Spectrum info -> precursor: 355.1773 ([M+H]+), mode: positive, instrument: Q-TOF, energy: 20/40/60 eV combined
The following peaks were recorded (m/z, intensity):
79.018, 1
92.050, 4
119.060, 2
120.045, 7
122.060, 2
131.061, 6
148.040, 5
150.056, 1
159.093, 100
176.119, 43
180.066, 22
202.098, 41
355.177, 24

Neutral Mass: 354.1692
Fragments: 202.098 C11H12N3O+, 180.066 C9H10NO3+, 176.119 C10H14N3+, 159.093 C10H11N2+, 120.045 C7H6NO+
Formula: C19H22N4O3
Smiles: COC(=O)c1c(C)[nH]c(C(=O)NCCCc2nc3ccccc3[nH]2)c1C
